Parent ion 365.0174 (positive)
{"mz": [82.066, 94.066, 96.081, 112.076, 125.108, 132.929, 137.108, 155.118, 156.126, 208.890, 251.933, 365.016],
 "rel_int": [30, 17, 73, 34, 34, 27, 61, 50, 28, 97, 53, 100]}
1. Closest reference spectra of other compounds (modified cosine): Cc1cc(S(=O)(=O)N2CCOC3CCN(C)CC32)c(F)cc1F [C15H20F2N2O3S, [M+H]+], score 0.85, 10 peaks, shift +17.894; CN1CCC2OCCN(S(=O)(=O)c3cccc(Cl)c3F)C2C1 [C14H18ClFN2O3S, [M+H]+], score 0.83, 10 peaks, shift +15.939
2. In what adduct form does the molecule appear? [M+H]+
3. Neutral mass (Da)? 364.0092
4. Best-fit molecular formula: C12H17BrN2O4S
5. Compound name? 4-[(5-bromofuran-2-yl)sulfonyl]-6-methyl-octahydro-2H-pyrido[4,3-b][1,4]oxazine
6. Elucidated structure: CN1CCC2OCCN(S(=O)(=O)c3ccc(Br)o3)C2C1
7. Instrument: Bruker timsTOF Pro 2
8. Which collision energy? 40 eV
9. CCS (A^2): 173.8
